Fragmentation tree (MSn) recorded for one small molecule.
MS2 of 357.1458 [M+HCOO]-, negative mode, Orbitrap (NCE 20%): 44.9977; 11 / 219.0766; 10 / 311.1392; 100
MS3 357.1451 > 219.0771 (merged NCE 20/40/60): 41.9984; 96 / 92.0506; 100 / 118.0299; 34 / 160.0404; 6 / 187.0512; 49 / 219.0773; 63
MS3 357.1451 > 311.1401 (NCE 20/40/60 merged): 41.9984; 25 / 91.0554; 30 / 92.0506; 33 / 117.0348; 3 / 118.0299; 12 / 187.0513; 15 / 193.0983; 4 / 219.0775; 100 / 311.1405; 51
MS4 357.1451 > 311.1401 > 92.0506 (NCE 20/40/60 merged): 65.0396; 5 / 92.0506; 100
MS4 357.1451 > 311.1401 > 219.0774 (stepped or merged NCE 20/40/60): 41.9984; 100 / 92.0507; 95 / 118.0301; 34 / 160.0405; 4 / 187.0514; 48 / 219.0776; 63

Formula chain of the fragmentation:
C19H21N2O5- -(C8H10O2)-> C11H11N2O3-
C19H21N2O5- -(CH2O2)-> C18H19N2O3- -(C12H13NO3)-> C6H6N-
C19H21N2O5- -(CH2O2)-> C18H19N2O3- -(C7H8)-> C11H11N2O3-
FORMULA	C18H20N2O3
SMILES	COCCNC(=O)c1cccc(NC(=O)Cc2ccccc2)c1
